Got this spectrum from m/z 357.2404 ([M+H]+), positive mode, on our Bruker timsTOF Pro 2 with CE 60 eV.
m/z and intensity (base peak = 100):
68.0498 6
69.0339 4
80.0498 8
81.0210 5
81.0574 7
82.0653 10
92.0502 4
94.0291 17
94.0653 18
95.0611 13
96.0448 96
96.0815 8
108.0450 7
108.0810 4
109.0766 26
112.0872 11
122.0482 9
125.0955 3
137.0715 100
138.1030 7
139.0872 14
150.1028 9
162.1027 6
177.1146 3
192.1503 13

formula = C19H28N6O
smiles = COc1ncc(CN2CC(c3nc(C(C)C)n[nH]3)C(C3CC3)C2)c(C)n1
